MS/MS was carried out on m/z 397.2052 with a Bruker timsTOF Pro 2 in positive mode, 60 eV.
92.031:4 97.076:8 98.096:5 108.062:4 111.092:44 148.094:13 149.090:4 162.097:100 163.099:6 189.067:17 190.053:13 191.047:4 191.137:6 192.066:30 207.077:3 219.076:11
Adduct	[M+H]+
Formula	C19H26F2N4O3
Rdbe	8
Smiles	c12cc(OC)c(OC)cc1nc(CN1CCN(CC(F)F)C(CC)C1)[nH]c2=O
